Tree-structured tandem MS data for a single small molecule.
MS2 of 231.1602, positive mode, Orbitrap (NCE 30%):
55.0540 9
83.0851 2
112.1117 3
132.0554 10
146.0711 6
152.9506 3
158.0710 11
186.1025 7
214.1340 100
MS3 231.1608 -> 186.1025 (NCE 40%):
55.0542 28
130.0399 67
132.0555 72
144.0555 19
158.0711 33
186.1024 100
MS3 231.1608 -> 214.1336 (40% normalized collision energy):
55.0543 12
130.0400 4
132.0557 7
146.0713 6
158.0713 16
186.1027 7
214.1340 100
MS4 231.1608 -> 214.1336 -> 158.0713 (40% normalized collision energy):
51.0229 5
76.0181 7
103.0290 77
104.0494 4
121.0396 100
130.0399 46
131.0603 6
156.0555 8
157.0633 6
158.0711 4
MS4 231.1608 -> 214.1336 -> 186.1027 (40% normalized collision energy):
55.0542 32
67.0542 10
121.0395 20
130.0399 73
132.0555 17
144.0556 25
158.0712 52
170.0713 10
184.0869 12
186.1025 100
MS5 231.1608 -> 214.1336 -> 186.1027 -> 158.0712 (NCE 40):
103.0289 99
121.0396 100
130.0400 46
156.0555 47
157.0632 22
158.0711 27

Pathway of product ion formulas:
C13H19N4+ -(C2H7N)-> C11H12N3+
C13H19N4+ -(H3N)-> C13H16N3+ -(C4H8)-> C9H8N3+
C13H19N4+ -(H3N)-> C13H16N3+ -(C2H4)-> C11H12N3+ -(C2H4)-> C9H8N3+
Adduct	[M+H]+
Formula	C13H18N4
Smiles	N#Cc1ccc(N2CCC(CCN)CC2)cn1
